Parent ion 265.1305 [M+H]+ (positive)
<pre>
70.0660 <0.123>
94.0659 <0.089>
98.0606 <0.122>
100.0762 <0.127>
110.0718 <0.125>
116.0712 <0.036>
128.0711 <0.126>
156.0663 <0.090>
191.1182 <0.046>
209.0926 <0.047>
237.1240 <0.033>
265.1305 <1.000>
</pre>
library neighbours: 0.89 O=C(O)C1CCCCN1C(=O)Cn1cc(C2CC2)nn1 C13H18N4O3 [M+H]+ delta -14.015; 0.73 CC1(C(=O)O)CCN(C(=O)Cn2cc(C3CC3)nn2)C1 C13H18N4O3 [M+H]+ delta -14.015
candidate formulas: C12H16N4O3 (+3.7 ppm), C10H18F2N4S (+4.5 ppm), C12H16F4N2 (-6.6 ppm), C9H20N4O3S (-9.0 ppm); 13 CHNOPSFCl formulas within 10 ppm
formula: C12H16N4O3
fragments: 128.0711 C6H10NO2+; 110.0718 C5H8N3+; 100.0762 C5H10NO+; 98.0606 C5H8NO+; 70.0660 C4H8N+
smiles: O=C(O)C1CCCN1C(=O)Cn1cc(C2CC2)nn1
instrument: Bruker timsTOF Pro 2
collision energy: stepped 20/40/60 eV
